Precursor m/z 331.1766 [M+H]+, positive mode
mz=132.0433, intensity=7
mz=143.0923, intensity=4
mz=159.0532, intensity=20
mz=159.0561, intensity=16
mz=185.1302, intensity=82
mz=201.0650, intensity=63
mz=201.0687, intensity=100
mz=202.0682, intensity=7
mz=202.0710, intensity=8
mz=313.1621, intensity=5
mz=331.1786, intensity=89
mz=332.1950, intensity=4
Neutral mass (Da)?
330.1692
Candidate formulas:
C17H22N4O3 (+0.4 ppm), C14H26N4O3S (-9.8 ppm), C13H26N6S2 (+10.0 ppm); 41 CHNOPSFCl formulas within 10 ppm
Determine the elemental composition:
C17H22N4O3
MS2 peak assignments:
201.0650 C11H9N2O2+, 185.1302 C9H17N2O2+, 159.0561 C9H7N2O+
What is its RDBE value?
9
What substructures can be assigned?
amide, alcohol, tertiary amine, benzene ring, piperazine
Best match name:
1-{3-[4-(2-hydroxyethyl)piperazin-1-yl]-3-oxopropyl}-1,4-dihydrocinnolin-4-one
Write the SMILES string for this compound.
O=C(CCn1ncc(=O)c2ccccc21)N1CCN(CCO)CC1
Instrument:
Bruker timsTOF Pro 2
Collision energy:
20 eV
Collision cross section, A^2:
170.9
